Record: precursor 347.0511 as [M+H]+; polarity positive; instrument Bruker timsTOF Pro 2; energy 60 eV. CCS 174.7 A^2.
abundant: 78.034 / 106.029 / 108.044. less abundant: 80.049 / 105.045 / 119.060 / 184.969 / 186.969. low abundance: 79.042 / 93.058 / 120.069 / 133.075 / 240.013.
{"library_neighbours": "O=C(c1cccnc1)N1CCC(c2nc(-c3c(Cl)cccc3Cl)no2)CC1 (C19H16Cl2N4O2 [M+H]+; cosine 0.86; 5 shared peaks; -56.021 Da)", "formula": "C15H15BrN4O", "precursor_ion": "C15H16BrN4O+", "fragments": "108.044 C6H6NO+, 106.029 C6H4NO+, 78.034 C5H4N+", "rdbe": "10", "groups": "amide; pyridine; piperazine; aryl bromide", "smiles": "O=C(c1cccnc1)N1CCN(c2cncc(Br)c2)CC1"}
